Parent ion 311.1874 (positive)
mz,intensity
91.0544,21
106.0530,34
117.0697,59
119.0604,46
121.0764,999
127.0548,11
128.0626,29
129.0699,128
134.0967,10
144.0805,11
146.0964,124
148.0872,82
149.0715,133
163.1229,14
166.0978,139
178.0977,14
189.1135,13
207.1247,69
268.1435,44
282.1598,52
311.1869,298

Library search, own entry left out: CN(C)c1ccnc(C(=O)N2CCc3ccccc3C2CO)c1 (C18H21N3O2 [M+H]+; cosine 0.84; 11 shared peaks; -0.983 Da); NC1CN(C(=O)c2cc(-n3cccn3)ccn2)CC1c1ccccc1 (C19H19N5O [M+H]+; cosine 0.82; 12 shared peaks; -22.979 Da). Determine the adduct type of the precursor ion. [M+H]+. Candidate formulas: C18H22N4O (+2.5 ppm), C18H30S2 (+4.0 ppm), C11H19FN10 (+7.4 ppm), C12H27ClN4O3 (+9.5 ppm); 23 CHNOPSFCl formulas within 10 ppm. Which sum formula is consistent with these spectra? C18H22N4O. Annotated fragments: 207.1247 C10H15N4O+; 166.0978 C8H12N3O+; 149.0715 C8H9N2O+; 148.0872 C8H10N3+; 146.0964 C10H12N+; 129.0699 C10H9+; 121.0764 C7H9N2+; 117.0697 C9H9+. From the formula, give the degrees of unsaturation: 10. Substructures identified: amide, secondary amine, benzene ring, pyrrolidine, imidazole. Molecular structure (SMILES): O=C(NC1CNCC1c1ccccc1)C1CCn2ccnc2C1. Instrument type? Bruker timsTOF Pro 2. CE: 40 eV. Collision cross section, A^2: 174.5.
